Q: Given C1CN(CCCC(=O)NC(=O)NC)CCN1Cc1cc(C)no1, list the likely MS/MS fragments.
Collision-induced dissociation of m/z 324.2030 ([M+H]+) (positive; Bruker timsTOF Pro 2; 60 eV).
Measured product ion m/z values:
mass/charge  Int.
69.9936      30
86.0612      37
96.0455      84
97.0772      40
99.0927      63
112.0404     100
112.0766     32
155.0826     29
Collision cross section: 176.6
